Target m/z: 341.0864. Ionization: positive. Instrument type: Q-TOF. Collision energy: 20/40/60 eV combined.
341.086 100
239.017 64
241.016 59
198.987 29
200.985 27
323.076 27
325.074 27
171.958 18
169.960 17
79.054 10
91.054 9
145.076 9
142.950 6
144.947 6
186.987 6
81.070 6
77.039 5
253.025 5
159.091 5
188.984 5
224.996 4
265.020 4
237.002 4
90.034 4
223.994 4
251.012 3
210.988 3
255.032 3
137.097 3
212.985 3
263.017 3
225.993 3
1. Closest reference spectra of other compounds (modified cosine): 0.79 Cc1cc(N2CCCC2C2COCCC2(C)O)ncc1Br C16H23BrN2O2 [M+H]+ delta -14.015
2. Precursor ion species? [M+H]+
3. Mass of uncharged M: 340.0786
4. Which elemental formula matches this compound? C15H21BrN2O2
5. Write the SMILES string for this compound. Cc1nc(N2CCCC2C2COCCC2O)ccc1Br
